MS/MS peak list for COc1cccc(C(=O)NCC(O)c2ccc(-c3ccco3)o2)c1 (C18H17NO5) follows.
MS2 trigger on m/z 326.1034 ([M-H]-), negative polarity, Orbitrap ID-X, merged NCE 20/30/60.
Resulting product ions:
41.9980 3
79.0183 10
84.0085 8
105.0339 3
133.0287 4
164.0709 3
192.0657 100
326.1025 3
